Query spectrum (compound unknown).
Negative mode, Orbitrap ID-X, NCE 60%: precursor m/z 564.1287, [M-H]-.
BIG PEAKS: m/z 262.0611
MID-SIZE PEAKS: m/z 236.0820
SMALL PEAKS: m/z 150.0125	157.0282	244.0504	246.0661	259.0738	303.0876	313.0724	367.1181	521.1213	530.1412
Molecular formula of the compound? C29H23N7O2S2. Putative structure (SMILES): O=C(c1ccccc1)c1ccc2nc(NC(=O)c3csc(C4CCN(c5ncnc6ccsc56)CC4)n3)[nH]c2c1.
